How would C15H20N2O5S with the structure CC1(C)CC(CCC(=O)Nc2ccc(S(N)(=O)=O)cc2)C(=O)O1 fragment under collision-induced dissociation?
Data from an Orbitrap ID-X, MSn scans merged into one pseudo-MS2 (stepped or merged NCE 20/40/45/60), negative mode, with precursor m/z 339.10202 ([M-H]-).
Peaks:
SMALL: 79.98112 [H2NO2S-] 155.00453 [C6H5NO2S-] 107.06138. MEDIUM: 63.96233 [O2S-] 295.11192 [C14H19N2O3S-] 107.03767 [C6H5NO-] 61.97050 [NOS-]. LARGE: 78.97321 [HNO2S-] 171.02293 [C6H7N2O2S-] 77.96536 [NO2S-] 339.10090 [C15H19N2O5S-] 92.05055 [C6H6N-] 91.04272 [C6H5N-].
